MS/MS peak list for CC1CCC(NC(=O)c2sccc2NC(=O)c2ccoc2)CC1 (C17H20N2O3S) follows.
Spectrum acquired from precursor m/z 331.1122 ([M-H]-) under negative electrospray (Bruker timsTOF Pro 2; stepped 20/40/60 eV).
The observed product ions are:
m/z: 67.0181 123.9858 164.0173 192.0128 331.1120
Intensity: 0.021 0.300 0.203 0.603 1.000
ann: [C4H3O-] [C5H2NOS-] [C8H6NOS-] [C9H6NO2S-] [C17H19N2O3S-]
CCS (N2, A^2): 180.9
